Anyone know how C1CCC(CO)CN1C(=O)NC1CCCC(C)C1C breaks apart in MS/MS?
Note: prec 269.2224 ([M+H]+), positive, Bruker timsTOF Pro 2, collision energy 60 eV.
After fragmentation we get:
```
68.050:4 = C4H6N+
69.070:46 = C5H9+
70.065:50 = C4H8N+
77.038:10 = C6H5+
79.055:45 = C6H7+
81.070:45 = C6H9+
82.028:4 = C4H4NO+
82.065:14 = C5H8N+
83.073:11 = C5H9N+
96.082:7 = C6H10N+
98.097:100 = C6H12N+
116.108:60 = C6H14NO+
```
Collision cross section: 167.0
